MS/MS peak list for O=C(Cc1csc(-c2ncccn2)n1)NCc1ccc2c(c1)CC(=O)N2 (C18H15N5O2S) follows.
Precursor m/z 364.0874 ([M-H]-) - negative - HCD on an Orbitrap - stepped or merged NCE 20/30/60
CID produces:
144.0448:100 41.9981:64 364.0868:61 219.0339:38
